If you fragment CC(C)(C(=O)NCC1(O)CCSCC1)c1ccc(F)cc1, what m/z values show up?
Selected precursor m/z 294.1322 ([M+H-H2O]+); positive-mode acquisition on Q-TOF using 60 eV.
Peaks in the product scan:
ions = [
    (109.045,100),
    (77.039,12),
    (137.077,10),
    (79.054,8),
    (83.029,6),
    (113.042,4),
    (85.011,4)
]
CCS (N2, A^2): 167.6
